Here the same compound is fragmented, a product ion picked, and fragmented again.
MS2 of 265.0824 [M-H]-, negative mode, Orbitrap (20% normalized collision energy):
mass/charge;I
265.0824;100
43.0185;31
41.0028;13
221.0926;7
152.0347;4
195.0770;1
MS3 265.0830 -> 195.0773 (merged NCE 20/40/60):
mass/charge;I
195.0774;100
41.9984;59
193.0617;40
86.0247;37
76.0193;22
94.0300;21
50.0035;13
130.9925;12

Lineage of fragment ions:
C12H13N2O5- -(C3H2O2)-> C9H11N2O3-
MolecularFormula: C12H14N2O5. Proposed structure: c1cc(OC)ncc1C(=O)N1CCOC(C(=O)O)C1.
